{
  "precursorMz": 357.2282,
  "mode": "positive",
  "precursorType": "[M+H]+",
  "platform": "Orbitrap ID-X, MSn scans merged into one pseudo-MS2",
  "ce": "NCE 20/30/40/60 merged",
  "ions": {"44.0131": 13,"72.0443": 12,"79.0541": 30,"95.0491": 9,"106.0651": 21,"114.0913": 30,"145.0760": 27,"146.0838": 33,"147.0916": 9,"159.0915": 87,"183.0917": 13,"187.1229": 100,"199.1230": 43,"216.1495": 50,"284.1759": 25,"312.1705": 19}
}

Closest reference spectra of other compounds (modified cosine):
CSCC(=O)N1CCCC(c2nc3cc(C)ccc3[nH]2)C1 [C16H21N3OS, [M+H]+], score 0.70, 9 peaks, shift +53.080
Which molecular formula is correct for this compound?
C20H28N4O2
Which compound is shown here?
N-ethyl-5-[3-(5-methyl-1H-1,3-benzodiazol-2-yl)piperidin-1-yl]-5-oxopentanamide
Give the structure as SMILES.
CCNC(=O)CCCC(=O)N1CCCC(c2nc3ccc(C)cc3[nH]2)C1
